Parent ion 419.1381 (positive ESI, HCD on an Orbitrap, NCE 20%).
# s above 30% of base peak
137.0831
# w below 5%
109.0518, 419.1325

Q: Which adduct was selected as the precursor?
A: [M+H]+
Q: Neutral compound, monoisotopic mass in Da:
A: 418.1311
Q: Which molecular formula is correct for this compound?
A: C19H22N4O5S
Q: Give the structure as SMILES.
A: CCOc1ccc(NS(=O)(=O)c2cc(-c3[nH]ncc3C(=O)N(C)C)oc2C)cc1
Q: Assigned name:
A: 5-{4-[(4-ETHOXYPHENYL)SULFAMOYL]-5-METHYLFURAN-2-YL}-N,N-DIMETHYL-1H-PYRAZOLE-4-CARBOXAMIDE
